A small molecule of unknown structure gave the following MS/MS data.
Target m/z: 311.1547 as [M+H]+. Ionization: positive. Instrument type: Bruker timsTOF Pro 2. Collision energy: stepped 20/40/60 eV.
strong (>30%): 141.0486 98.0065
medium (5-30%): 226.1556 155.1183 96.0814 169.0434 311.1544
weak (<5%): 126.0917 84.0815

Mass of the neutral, [M+H]+ basis: 311.1547 - 1.0073 = 310.1474 Da
10 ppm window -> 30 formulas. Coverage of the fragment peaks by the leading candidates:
C11H23FN4O3S -0.2 ppm, 92%
C12H27N2O3PS -1.9 ppm, 83%
C14H22N4O2S +3.5 ppm, 99%
Most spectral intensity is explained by C14H22N4O2S; it sits at +3.5 ppm with RDBE 6.
How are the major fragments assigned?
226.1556 C11H20N3O2+, loss of C3H3NS
169.0434 C7H9N2OS+, loss of C7H14N2O
155.1183 C8H15N2O+, loss of C6H8N2OS
141.0486 C6H9N2S+, loss of C8H14N2O2
126.0917 C7H12NO+, loss of C7H11N3OS
98.0065 C4H4NS+, loss of C10H19N3O2
96.0814 C6H10N+, loss of C8H13N3O2S
84.0815 C5H10N+, loss of C9H13N3O2S; tetrahydropyridinium (piperidine type)
For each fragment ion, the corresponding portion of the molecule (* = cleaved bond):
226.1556 *CN(C)CC(=O)N1CCCC(NC(C)=O)C1
169.0434 *C(=O)CN(C)Cc1nccs1
155.1183 *C1CCCN(C(=O)CN(*)C)C1
141.0486 *CN(C)Cc1nccs1
Assigned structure CC(=O)NC1CCCN(C(=O)CN(C)Cc2nccs2)C1; molecular formula C14H22N4O2S.
